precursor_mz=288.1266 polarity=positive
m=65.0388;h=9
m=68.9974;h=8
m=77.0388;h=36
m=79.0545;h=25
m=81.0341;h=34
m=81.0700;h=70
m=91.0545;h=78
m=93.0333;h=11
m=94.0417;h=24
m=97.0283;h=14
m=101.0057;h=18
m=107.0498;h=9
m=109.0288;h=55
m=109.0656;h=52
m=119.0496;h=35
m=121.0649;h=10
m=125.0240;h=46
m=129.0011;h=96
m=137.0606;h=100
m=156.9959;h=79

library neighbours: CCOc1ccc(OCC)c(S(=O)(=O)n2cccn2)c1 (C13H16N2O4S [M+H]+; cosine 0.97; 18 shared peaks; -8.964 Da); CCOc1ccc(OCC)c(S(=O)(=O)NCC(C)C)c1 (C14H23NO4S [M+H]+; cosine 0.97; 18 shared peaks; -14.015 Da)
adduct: [M+H]+
candidate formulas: C13H21NO4S (+0.7 ppm), C15H23Cl2N (-5.0 ppm), C11H20F3NO2S (+9.2 ppm); 28 CHNOPSFCl formulas within 10 ppm
formula: C13H21NO4S
diagnostic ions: 77.0388 = phenyl
rdbe: 4
smiles: CCCNS(=O)(=O)c1cc(OCC)ccc1OCC
name: 2,5-diethoxy-N-propylbenzene-1-sulfonamide
instrument: Bruker timsTOF Pro 2
collision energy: 40 eV
ccs: 164.2
